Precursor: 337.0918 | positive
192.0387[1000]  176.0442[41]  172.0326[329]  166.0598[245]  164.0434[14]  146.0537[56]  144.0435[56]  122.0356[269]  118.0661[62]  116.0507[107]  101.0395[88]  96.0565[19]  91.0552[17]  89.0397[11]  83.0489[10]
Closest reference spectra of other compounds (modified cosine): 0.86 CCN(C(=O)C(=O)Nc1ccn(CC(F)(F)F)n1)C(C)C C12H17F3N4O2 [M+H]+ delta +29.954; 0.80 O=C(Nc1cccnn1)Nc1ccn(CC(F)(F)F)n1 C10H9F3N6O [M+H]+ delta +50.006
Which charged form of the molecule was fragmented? [M+H]+
What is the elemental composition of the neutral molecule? C15H11F3N4O2
Identify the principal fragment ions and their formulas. 192.0387 C6H5F3N3O+; 176.0442 C6H5F3N3+; 166.0598 C5H7F3N3+; 144.0435 C9H6NO+
Moieties: amide, benzene ring, pyrazole, trifluoromethyl, alkyne
Annotated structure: C#Cc1cccc(NC(=O)C(=O)Nc2ccn(CC(F)(F)F)n2)c1
Instrument: Bruker timsTOF Pro 2
Collision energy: 40 eV
CCS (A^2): 181.3
